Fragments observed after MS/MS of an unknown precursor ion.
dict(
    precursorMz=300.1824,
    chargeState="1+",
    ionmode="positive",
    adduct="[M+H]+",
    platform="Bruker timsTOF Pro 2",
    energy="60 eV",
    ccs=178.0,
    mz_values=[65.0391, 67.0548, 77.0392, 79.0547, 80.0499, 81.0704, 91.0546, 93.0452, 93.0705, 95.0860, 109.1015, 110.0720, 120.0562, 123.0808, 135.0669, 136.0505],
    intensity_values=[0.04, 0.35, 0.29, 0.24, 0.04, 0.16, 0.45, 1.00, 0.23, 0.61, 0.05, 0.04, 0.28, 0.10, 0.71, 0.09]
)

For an [M+H]+ ion, the uncharged species has mass 300.1824 - 1.0073 = 299.1751 Da.
Q: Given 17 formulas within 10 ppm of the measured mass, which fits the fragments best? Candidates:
C16H21N5O +1.7 ppm, 100%
C13H22FN5O2 -2.1 ppm, 100%
C14H26N3O2P -3.8 ppm, 100%
C15H26ClN3O -4.4 ppm, 92%
C13H25N5OS -9.6 ppm, 100%
Coverage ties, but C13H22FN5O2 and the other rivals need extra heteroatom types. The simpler C16H21N5O is right (+1.7 ppm; RDBE 9).
Interpreting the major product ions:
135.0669 C6H7N4+, loss of C10H15NO
95.0860 C7H11+, loss of C9H11N5O
93.0452 C5H5N2+, loss of C11H17N3O
91.0546 C7H7+, loss of C9H15N5O
67.0548 C5H7+, loss of C11H15N5O
Here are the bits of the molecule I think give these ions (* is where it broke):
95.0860 *CC1(*)CCCCC1
93.0452 *c1ncc(C)cn1
67.0548 *CCCCC*
Answer: C16H21N5O, Cc1cnc(-c2noc(C3CNCC34CCCCC4)n2)nc1
